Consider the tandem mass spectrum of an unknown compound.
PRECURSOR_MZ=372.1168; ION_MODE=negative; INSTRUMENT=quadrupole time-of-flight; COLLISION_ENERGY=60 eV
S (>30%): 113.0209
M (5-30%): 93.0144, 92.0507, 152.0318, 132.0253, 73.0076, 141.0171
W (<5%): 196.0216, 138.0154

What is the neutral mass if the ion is [M-H]-? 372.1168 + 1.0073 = 373.1241 Da.
My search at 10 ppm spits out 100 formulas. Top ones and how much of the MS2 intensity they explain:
C14H23N5O3S2 -0.4 ppm, 100%
C19H17F2N3O3 +0.7 ppm, 100%
C17H19F4N3S +1.3 ppm, 100%
C16H18F3N3O4 -2.3 ppm, 100%
Product-ion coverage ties C19H17F2N3O3 with C14H23N5O3S2; formula assigned as C19H17F2N3O3 (+0.7 ppm, RDBE 12).
How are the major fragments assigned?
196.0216 C9H4F2NO2-, loss of C10H12N2O
152.0318 C8H4F2N-, loss of C11H12N2O3
141.0171 C7H3F2O-, loss of C12H13N3O2
132.0253 C8H3FN-, loss of C11H13FN2O3
113.0209 C6H3F2-, loss of C13H13N3O3
93.0144 C6H2F-, loss of C13H14FN3O3
92.0507 C6H6N-, loss of C13H10F2N2O3
73.0076 C6H-, loss of C13H15F2N3O3
Possible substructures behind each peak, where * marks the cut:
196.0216 *C(=O)CNC(=O)c1ccc(F)c(F)c1
141.0171 *C(=O)c1ccc(F)c(F)c1
113.0209 *c1ccc(F)c(F)c1
92.0507 *N(*)c1ccccc1
Name: 2-[(3,4-difluorophenyl)formamido]-N-(2-oxo-1-phenylpyrrolidin-3-yl)acetamide; Formula: C19H17F2N3O3; SMILES: O=C(CNC(=O)c1ccc(F)c(F)c1)NC1CCN(c2ccccc2)C1=O
